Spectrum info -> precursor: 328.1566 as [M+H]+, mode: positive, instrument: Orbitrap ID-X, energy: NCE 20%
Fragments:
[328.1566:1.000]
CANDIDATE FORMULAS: C17H18FN5O (-0.7 ppm), C19H22ClN3 (-2.8 ppm), C20H17N5 (+2.8 ppm), C14H19F2N5O2 (-4.2 ppm); 19 CHNOPSFCl formulas within 5 ppm
FORMULA: C17H18FN5O
